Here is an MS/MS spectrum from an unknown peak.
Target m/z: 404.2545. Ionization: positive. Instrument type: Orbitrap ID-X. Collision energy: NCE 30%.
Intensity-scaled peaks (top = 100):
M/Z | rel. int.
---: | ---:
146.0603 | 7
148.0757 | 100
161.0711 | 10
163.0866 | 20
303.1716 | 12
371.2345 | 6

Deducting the [M+H]+ adduct from the precursor gives 404.2545 - 1.0073 = 403.2472 Da.
25 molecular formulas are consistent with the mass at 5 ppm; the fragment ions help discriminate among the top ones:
C22H33N3O4 +0.3 ppm, 100%
C20H35F2N3OS +0.8 ppm, 89%
C15H33N9O2S -1.4 ppm, 89%
C16H34N7O3P +2.8 ppm, 85%
C15H30FN9O3 +4.1 ppm, 85%
C22H33N3O4 (+0.3 ppm, RDBE 8) gives the best fit to the product ions.
Going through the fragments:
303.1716 C17H23N2O3+, loss of C5H11NO
163.0866 C9H11N2O+, loss of C13H23NO3
161.0711 C9H9N2O+, loss of C13H25NO3
148.0757 C9H10NO+, loss of C13H24N2O3
146.0603 C9H8NO+, loss of C13H26N2O3
Answer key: HDAC-IN-3 (C22H33N3O4); SMILES O=C(CCc1ccc(CNC(C(=O)OC2CCCC2)C2CCCCC2)cn1)NO
WARNING: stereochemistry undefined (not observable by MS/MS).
